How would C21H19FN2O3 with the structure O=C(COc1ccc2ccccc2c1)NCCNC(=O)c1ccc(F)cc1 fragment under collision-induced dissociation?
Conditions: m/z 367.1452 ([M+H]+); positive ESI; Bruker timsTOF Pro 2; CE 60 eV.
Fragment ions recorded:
75.0231: 0.092
84.0685: 0.072
85.0523: 0.049
95.0298: 0.895
123.0249: 1.000
127.0548: 0.054
129.0707: 0.060
166.0670: 0.060
